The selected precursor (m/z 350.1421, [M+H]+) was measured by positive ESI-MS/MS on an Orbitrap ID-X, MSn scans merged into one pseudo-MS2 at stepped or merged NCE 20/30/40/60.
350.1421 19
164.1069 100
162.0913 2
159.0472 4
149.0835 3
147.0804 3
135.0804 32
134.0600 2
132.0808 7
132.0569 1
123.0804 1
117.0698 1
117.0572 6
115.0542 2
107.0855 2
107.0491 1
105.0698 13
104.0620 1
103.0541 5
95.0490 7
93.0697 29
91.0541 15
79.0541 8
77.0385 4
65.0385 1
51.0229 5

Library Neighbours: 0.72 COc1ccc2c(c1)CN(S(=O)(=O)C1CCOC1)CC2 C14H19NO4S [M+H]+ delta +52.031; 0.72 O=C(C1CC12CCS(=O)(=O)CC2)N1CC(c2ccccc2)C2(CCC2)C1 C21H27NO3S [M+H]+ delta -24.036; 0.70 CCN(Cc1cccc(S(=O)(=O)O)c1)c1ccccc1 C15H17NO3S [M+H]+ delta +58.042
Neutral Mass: 349.1348
Formula: C18H23NO4S
Fragments: 164.1069 C10H14NO+, 135.0804 C9H11O+, 93.0697 C7H9+
Diagnostic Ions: 91.0541 = benzyl/tropylium
Smiles: COc1cccc2c1CCN(C(=O)C1CC13CCS(=O)(=O)CC3)C2
